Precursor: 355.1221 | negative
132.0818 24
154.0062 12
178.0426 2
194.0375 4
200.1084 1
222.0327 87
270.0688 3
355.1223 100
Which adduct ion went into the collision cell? [M-H]-
Neutral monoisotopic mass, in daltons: 356.1292
Possible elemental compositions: C20H21ClN2O2 (+0.6 ppm), C16H22FN2O4P (-2.1 ppm), C15H21ClF4N2O (+4.3 ppm), C13H26ClFN4S2 (+6.3 ppm), C17H25ClN2O2S (-8.8 ppm); 79 CHNOPSFCl formulas within 10 ppm
Neutral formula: C20H21ClN2O2
Structure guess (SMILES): O=C(CCCNC(=O)c1ccc(Cl)cc1)Nc1ccc2c(c1)CCC2
MS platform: Bruker timsTOF Pro 2
CE: 20 eV
CCS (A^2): 190.6
